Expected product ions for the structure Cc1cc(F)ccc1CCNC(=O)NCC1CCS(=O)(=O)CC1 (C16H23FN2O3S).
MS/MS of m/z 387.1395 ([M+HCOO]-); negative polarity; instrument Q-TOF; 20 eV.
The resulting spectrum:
+++ (>30%): [205.065 [C7H13N2O3S-],341.135 [C16H22FN2O3S-],387.141]
++ (5-30%): [162.059 [C6H12NO2S-]]
CCS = 193.6
